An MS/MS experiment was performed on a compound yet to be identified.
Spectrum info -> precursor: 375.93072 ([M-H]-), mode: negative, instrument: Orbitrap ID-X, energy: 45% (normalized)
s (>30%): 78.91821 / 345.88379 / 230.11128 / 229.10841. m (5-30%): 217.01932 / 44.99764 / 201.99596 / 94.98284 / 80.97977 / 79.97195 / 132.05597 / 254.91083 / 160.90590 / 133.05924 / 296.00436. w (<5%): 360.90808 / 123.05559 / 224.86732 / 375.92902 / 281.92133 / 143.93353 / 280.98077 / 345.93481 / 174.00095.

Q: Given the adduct [M-H]-, what is the neutral mass? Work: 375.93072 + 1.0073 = 376.9380 Da.
The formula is C12H12BrNO4S2 (-3.0 ppm, RDBE 7).
Formulas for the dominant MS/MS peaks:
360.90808 C11H8BrNO4S2-, loss of a methyl radical (CH3)
345.88379 C10H5BrNO4S2-, loss of C2H6
296.00436 C12H10NO4S2-, loss of hydrogen bromide (BrH)
224.86732 C4H2BrO2S2-, loss of C8H9NO2
160.90590 C4H2BrS-, loss of C8H9NO4S
80.97977 C4HS-, loss of C8H10BrNO4S
79.97195 C4S-, loss of C8H11BrNO4S
78.91821 Br-, loss of C12H11NO4S2; bromide
Final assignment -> 5-bromo-N-(2,5-dimethoxyphenyl)thiophene-2-sulfonamide, C12H12BrNO4S2, COc1ccc(OC)c(NS(=O)(=O)c2ccc(Br)s2)c1
